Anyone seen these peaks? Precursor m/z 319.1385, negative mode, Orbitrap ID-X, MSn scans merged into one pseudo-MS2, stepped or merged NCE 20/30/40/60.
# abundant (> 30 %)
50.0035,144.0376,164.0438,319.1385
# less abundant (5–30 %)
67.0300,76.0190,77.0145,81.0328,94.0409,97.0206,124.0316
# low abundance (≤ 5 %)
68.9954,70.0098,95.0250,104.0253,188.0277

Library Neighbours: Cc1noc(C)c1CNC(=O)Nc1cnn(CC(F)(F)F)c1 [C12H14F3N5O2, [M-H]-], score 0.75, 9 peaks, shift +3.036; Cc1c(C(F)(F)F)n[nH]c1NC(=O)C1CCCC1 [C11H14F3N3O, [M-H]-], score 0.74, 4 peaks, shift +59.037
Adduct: [M-H]-
Formula: C13H19F3N4O2
Smiles: CC1(C)CC(NC(=O)Nc2cnn(CC(F)(F)F)c2)CCO1
